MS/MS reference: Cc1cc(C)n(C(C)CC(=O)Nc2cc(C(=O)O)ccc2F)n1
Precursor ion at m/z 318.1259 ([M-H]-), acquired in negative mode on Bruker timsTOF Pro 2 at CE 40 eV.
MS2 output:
intense [over 30%]: 95.0618 [C5H7N2-] | moderate [5 to 30%]: 110.0415 [C6H5FN-], 158.0608 [C10H8NO-] | faint [up to 5%]: 163.0881 [C9H11N2O-]
Collision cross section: 176.8
